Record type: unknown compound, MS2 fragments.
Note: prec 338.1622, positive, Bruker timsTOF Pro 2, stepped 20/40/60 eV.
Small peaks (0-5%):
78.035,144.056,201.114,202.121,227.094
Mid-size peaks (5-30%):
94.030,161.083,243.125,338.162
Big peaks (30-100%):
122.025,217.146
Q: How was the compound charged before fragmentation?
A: [M+H]+
Q: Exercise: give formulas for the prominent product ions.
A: 217.146 C12H17N4+, 161.083 C8H9N4+, 122.025 C6H4NO2+
Q: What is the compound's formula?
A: C18H19N5O2
Q: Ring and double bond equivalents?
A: 12
Q: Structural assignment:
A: CC(C)(C)c1cc(NC(=O)c2ccc(O)nc2)n(-c2ccccn2)n1
Q: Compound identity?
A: N-[3-tert-butyl-1-(pyridin-2-yl)-1H-pyrazol-5-yl]-6-hydroxypyridine-3-carboxamide
